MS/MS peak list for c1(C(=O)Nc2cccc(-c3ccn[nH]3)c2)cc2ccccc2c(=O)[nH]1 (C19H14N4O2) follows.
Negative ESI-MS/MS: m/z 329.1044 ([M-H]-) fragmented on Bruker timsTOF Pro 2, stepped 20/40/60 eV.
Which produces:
116.051 (82), 144.046 (999), 184.052 (407), 286.099 (54), 329.105 (899)
CCS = 182.0
